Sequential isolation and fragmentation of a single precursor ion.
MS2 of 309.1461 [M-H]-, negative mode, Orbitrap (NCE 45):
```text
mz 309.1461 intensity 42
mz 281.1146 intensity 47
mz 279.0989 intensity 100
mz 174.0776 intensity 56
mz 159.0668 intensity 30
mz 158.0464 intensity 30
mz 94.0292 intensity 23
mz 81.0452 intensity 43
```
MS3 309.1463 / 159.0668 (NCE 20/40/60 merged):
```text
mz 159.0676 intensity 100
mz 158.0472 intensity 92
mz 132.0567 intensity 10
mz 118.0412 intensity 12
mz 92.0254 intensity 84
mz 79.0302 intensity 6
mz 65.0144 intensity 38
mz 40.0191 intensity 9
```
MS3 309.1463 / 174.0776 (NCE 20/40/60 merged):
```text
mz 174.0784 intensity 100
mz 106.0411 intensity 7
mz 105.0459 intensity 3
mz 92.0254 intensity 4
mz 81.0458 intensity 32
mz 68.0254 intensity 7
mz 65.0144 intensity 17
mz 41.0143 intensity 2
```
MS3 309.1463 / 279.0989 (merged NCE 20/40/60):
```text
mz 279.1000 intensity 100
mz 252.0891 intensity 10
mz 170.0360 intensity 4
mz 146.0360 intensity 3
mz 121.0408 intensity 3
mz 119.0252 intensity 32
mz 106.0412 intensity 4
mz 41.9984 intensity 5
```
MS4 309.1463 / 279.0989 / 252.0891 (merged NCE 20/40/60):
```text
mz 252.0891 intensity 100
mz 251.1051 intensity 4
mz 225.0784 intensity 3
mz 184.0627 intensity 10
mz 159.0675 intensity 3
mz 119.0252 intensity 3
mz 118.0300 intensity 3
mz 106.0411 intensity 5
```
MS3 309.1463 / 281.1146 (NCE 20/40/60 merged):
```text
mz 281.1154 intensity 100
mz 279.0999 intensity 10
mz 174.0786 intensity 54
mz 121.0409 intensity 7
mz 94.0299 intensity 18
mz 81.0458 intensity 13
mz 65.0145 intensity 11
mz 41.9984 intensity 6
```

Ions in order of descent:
C16H17N6O-, minus C8H10N2O gives C8H7N4-
C16H17N6O-, minus C8H9NO gives C8H8N5-
C16H17N6O-, minus C2H6 gives C14H11N6O-, minus CHN gives C13H10N5O-
C16H17N6O-, minus C2H4 gives C14H13N6O-
1. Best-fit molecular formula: C16H18N6O
2. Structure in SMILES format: CCOc1ccc(CNc2cc(-n3ccnc3C)ncn2)cn1
